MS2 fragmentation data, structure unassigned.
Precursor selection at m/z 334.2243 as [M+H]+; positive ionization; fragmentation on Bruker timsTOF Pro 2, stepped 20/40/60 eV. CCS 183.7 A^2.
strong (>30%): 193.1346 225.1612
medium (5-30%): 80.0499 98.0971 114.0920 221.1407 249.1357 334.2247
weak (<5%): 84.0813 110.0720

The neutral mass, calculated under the [M+H]+ assumption, is 334.2243 - 1.0073 = 333.2170 Da.
Neutral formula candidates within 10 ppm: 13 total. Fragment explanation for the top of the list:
C17H27N5O2 +1.6 ppm, 100%
C14H28FN5O3 -1.8 ppm, 100%
C15H32N3O3P -3.3 ppm, 100%
Tie-break: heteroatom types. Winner C17H27N5O2 (+1.6 ppm, RDBE 7); runner-up C14H28FN5O3 needs more element kinds.
Here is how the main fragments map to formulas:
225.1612 C12H21N2O2+, loss of C5H7N3
221.1407 C11H17N4O+, loss of C6H11NO
193.1346 C11H17N2O+, loss of C6H11N3O
98.0971 C6H12N+, loss of C11H16N4O2
80.0499 C5H6N+, loss of C12H22N4O2
Product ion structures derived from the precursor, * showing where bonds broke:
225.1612 *C1CC(OC)CN1CC(=O)N1CCCCC1
221.1407 *CN1CC(OC)CC1c1nnc2n1CCC2
193.1346 *C1CC(*)N(CC(=O)N2CCCCC2)C1
Record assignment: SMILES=C1(OC)CC(c2nnc3n2CCC3)N(CC(=O)N2CCCCC2)C1; formula=C17H27N5O2
